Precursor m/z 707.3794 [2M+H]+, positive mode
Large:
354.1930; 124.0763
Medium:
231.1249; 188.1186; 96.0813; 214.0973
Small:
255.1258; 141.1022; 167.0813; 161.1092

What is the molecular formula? C19H23N5O2. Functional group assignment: lactam, urea, benzene ring, pyrazole. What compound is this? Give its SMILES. Cc1ccc(-n2cc(NC(=O)NC3CC(=O)N(C4CC4)C3)cn2)c(C)c1. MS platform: Bruker timsTOF Pro 2. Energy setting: stepped 20/40/60 eV. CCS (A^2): 270.4.
